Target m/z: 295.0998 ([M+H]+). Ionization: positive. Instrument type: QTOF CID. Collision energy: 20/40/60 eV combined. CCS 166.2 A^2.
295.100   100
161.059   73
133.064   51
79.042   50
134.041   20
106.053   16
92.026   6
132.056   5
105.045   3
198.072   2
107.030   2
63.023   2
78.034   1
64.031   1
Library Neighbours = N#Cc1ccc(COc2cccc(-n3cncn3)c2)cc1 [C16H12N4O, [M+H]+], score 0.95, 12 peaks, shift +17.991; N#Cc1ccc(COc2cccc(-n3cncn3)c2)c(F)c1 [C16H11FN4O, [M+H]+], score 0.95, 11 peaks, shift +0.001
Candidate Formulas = C16H11FN4O (+2.8 ppm), C12H19FO5S (-4.1 ppm), C17H20Cl2 (-5.7 ppm), C7H17ClF2N4O4 (+6.4 ppm), C11H17F2N2O3P (-6.7 ppm); 40 CHNOPSFCl formulas within 10 ppm
Formula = C16H11FN4O
Smiles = N#Cc1cc(F)ccc1COc1cccc(-n2cncn2)c1
